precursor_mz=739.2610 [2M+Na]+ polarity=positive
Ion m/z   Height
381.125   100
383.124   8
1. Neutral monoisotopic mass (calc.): 358.1351
2. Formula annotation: C19H22N2O3S
3. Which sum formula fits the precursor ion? C38H44N4NaO6S2+
4. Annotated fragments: 381.125 C19H22N2NaO3S+
5. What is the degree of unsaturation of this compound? 10
6. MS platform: Bruker timsTOF Pro 2
7. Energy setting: 40 eV
8. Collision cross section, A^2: 272.9
